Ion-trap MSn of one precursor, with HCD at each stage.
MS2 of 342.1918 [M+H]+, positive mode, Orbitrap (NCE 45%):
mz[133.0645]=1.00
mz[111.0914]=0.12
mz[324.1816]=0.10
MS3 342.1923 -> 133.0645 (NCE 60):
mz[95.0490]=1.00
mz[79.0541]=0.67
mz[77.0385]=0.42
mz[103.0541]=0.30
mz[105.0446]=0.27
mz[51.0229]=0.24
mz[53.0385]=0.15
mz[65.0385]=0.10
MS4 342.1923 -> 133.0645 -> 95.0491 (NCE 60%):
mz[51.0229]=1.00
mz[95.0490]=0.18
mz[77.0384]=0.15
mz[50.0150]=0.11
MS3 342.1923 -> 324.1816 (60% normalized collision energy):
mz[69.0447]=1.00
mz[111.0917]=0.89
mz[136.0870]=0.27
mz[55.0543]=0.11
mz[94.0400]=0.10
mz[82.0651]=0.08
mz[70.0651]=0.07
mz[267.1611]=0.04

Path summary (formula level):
C18H24N5O2+ -(C9H15N5O)-> C9H9O+ -(C3H2)-> C6H7O+
C18H24N5O2+ -(H2O)-> C18H22N5O+
formula	C18H23N5O2
smiles	CCc1ccc(C(=O)NCc2nc(OC)nc(N3CCCC3)n2)cc1
